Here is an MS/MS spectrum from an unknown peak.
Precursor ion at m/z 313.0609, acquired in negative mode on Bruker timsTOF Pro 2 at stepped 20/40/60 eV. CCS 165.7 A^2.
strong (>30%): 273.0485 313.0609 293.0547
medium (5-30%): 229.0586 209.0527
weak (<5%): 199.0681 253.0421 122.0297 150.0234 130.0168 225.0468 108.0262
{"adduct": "[M-H]-", "formula": "C14H10F4N2O2", "rdbe": "9", "groups": "amide; benzene ring; pyridine; trifluoromethyl; aryl fluoride", "smiles": "O=C(Nc1cccn(CC(F)(F)F)c1=O)c1ccc(F)cc1", "name": "4-fluoro-N-[2-oxo-1-(2,2,2-trifluoroethyl)-1,2-dihydropyridin-3-yl]benzamide"}
